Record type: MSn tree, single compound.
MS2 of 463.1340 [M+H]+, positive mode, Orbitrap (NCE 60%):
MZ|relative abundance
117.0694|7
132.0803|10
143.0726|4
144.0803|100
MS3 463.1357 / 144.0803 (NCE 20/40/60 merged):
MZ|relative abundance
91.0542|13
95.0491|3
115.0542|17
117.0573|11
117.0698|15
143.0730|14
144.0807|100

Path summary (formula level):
C22H27N2O5S2+, minus C12H17NO5S2 gives C10H10N+
1. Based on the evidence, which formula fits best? C22H26N2O5S2
2. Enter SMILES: COc1ccc(S(=O)(=O)C2CS(=O)(=O)CC2NCCc2c[nH]c3ccccc23)cc1C
